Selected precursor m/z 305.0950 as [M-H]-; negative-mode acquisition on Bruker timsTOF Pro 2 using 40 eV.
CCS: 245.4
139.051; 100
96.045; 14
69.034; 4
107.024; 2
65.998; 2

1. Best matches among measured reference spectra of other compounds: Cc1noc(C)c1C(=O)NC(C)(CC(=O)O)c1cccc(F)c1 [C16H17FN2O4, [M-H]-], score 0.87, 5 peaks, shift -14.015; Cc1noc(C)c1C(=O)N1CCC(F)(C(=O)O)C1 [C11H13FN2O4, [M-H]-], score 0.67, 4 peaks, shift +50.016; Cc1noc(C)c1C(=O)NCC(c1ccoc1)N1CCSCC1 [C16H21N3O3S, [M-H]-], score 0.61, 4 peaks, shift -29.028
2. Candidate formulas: C15H15FN2O4 (+2.3 ppm), C11H20ClN4O2P (+3.4 ppm), C7H20ClFN6O2S (-6.0 ppm), C15H15F5O (-6.6 ppm), C8H18N8OS2 (-7.3 ppm); 53 CHNOPSFCl formulas within 10 ppm
3. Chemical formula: C15H15FN2O4
4. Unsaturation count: 9
5. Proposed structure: c1(C)onc(C)c1C(=O)NCC(C(=O)O)c1ccc(F)cc1
6. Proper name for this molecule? 3-[(3,5-dimethyl-1,2-oxazol-4-yl)formamido]-2-(4-fluorophenyl)propanoic acid
